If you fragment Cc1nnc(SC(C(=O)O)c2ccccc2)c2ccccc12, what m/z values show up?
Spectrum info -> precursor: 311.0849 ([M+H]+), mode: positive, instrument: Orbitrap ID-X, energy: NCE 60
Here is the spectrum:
79.0538 : 69 C6H7+
107.0488 : 29 C7H7O+
121.0104 : 6 C7H5S+
131.0727 : 6
132.0680 : 8
135.0438 : 6 C8H7O2+
144.0680 : 22 C9H8N2+
145.0758 : 17 C9H9N2+
161.0167 : 5 C8H5N2S+
175.0325 : 24 C9H7N2S+
176.0403 : 38 C9H8N2S+
177.0481 : 100 C9H9N2S+
